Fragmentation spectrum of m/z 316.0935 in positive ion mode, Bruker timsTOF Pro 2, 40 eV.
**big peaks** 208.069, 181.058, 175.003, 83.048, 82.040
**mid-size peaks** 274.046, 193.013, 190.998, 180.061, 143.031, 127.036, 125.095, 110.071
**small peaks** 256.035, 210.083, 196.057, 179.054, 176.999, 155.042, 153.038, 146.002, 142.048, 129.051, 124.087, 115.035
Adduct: [M+H]+
Neutral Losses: C3H6 (propene) to 274.046
Formula: C13H15F2N3O2S
Rdbe: 7
Smiles: Cc1cc(S(=O)(=O)Nc2ccn(C(C)C)n2)c(F)cc1F
Name: 2,4-difluoro-5-methyl-N-[1-(propan-2-yl)-1H-pyrazol-3-yl]benzene-1-sulfonamide
